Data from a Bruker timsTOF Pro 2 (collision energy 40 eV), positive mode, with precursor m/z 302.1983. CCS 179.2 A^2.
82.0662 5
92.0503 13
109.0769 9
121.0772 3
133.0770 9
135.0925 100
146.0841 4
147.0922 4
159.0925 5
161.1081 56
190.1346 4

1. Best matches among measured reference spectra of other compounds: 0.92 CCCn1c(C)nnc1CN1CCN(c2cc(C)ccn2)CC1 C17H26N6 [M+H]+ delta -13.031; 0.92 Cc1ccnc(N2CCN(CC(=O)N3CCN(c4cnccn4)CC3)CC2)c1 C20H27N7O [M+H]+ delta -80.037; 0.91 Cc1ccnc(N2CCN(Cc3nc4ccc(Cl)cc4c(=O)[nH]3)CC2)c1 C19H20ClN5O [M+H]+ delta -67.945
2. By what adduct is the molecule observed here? [M+H]+
3. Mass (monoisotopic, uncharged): 301.1903
4. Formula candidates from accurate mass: C13H24FN5O2 (-1.3 ppm), C16H23N5O (+2.5 ppm), C15H28ClN3O (-3.5 ppm), C15H27NO5 (+7.0 ppm), C13H27N5OS (-8.7 ppm); 10 CHNOPSFCl formulas within 10 ppm
5. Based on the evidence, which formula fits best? C16H23N5O
6. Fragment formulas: 161.1081 C10H13N2+; 135.0925 C8H11N2+; 133.0770 C8H9N2+; 109.0769 C6H9N2+; 92.0503 C6H6N+
7. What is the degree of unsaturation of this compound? 8
8. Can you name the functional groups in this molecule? tertiary amine, pyridine, piperazine
9. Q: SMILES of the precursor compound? CCCc1nc(CN2CCN(c3cc(C)ccn3)CC2)no1
